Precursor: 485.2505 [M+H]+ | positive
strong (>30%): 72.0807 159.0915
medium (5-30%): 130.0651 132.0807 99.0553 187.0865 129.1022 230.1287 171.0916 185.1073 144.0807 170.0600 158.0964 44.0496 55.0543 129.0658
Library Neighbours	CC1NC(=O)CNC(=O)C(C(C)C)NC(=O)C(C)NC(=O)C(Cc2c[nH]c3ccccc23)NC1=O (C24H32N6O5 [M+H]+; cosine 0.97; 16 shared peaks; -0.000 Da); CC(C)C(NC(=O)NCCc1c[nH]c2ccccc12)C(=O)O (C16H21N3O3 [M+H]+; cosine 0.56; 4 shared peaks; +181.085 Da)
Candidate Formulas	C20H37FN2O10 (0.0 ppm), C24H32N6O5 (-0.4 ppm), C19H38ClF5N4S (+1.3 ppm), C23H43F2O2PS2 (+4.6 ppm); 93 CHNOPSFCl formulas within 5 ppm
Formula	C24H32N6O5
Fragments	159.0915 C10H11N2+, 132.0807 C9H10N+, 130.0651 C9H8N+, 72.0807 C4H10N+
Smiles	CC1NC(=O)C(Cc2c[nH]c3ccccc23)NC(=O)C(C)NC(=O)C(C(C)C)NC(=O)CNC1=O
Name	Segetalin b
Main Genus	Gypsophila
Instrument	Orbitrap ID-X
Collision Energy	NCE 60%
